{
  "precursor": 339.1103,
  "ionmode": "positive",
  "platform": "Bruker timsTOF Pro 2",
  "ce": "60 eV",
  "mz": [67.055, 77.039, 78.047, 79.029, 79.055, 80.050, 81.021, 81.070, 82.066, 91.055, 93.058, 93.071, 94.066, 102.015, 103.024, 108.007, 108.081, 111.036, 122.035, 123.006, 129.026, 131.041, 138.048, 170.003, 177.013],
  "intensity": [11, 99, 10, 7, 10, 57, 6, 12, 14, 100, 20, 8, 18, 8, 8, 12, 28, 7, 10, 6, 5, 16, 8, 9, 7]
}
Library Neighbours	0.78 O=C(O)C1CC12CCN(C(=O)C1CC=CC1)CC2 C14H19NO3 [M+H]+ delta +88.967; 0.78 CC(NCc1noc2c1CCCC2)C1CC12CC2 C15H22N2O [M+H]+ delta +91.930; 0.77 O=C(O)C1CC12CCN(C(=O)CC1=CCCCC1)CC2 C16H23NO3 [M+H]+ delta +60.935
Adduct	[M+H]+
Neutral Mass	338.1024
Candidate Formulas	C12H17F3N4O2S (+1.8 ppm), C16H22Cl2F2O (+4.3 ppm), C15H16F2N4OS (+5.1 ppm), C14H24ClO5P (-5.8 ppm), C18H15FN4S (+8.5 ppm); 83 CHNOPSFCl formulas within 10 ppm
Formula	C12H17F3N4O2S
Groups	primary amine; sulfonamide; pyrazole; trifluoromethyl
Smiles	Cn1ncc(C(F)(F)F)c1S(=O)(=O)NC1CC(N)C12CCC2
